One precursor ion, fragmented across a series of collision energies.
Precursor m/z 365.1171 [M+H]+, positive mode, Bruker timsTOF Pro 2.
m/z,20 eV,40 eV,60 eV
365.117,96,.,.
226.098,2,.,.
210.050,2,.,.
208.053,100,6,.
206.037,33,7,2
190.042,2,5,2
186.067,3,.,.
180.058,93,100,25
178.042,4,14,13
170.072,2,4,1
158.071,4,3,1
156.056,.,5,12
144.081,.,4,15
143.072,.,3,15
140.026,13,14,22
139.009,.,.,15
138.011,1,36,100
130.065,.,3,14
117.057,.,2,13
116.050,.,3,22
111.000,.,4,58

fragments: 180.058 C10H11ClN+, 178.042 C10H9ClN+, 156.056 C9H6N3+, 144.081 C10H10N+, 143.072 C10H9N+, 140.026 C7H7ClN+, 138.011 C7H5ClN+, 130.065 C9H8N+
formula: C20H17ClN4O
smiles: c1(C2CCN(c3ccccc3Cl)C2)nc(-c2cccc3[nH]ccc23)no1
name: 4-{5-[1-(2-chlorophenyl)pyrrolidin-3-yl]-1,2,4-oxadiazol-3-yl}-1H-indole
